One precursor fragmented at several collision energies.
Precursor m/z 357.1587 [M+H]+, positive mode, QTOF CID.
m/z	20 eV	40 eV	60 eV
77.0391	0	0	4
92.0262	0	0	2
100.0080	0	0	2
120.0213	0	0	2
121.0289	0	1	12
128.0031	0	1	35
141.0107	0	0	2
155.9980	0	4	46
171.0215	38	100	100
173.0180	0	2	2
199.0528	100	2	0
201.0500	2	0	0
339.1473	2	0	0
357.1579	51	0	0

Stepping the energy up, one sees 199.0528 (C10H12ClO2+) lose its lead to 171.0215 (C8H8ClO2+).
Question: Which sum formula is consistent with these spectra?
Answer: C17H25ClN2O4
Question: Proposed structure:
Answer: CCOc1c(Cl)cc(CN2CCCC(O)(CC(N)=O)C2)cc1OC
